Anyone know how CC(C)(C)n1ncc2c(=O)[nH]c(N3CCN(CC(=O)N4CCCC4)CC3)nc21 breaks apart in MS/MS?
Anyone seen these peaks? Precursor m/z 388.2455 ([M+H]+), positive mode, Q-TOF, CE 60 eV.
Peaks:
135.0305 (30), 136.0519 (9), 161.0463 (16), 176.0570 (18), 178.0732 (100), 202.0726 (13), 204.0885 (98), 216.0894 (7)
CCS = 206.1
